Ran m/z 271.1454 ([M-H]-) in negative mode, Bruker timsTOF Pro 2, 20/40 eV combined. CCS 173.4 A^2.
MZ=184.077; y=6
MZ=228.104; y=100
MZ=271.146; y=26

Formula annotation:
C16H20N2O2
Label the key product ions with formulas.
228.104 C14H14NO2-; 184.077 C12H10NO-
Which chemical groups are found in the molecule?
amide; lactam; benzene ring
Propose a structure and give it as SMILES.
CN1CC(C(=O)NCC2CC2c2ccccc2)CC1=O
